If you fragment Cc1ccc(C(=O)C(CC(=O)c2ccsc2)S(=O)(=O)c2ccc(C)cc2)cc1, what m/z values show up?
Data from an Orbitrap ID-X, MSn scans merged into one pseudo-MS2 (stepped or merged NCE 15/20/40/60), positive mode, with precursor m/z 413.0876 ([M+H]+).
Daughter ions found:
STRONG:
257.063; 173.060; 119.049; 145.065; 139.021; 110.990
MEDIUM:
117.070; 91.054
